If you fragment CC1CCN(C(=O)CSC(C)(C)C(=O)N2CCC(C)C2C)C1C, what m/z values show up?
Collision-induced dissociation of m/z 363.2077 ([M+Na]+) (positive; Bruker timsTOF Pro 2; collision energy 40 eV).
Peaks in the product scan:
120.0786:26%,140.1430:2%,190.1213:61%,194.0623:28%,196.0771:68%,197.0846:3%,363.2073:100%
